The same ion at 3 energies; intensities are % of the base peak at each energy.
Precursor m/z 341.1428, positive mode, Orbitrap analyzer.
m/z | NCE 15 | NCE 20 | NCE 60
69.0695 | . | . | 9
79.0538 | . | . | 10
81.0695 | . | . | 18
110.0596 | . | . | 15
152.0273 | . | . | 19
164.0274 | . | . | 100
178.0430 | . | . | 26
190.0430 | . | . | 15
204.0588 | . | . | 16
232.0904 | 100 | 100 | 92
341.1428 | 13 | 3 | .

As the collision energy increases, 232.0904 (C12H14N3S+) gives way to 164.0274 (C7H6N3S+) as the dominant ion.
{"adduct": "[M+H]+", "fragments": "232.0904 C12H14N3S+, 204.0588 C10H10N3S+, 190.0430 C9H8N3S+, 178.0430 C8H8N3S+, 164.0274 C7H6N3S+, 152.0273 C6H6N3S+, 110.0596 C6H8NO+, 81.0695 C6H9+", "formula": "C18H20N4OS", "smiles": "Cc1cnccc1OCC1CCN(c2nc3cnccc3s2)CC1"}
